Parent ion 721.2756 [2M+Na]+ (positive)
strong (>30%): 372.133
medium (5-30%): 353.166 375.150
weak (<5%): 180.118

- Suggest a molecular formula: C20H19N3O3
- Structure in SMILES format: CC(C(=O)N(Cc1ccc2c(c1)OCO2)c1ccccc1)n1cccn1
- Name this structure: N-[(1,3-dioxaindan-5-yl)methyl]-N-phenyl-2-(1H-pyrazol-1-yl)propanamide
- MS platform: Bruker timsTOF Pro 2
- Collision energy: 40 eV
- CCS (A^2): 262.4
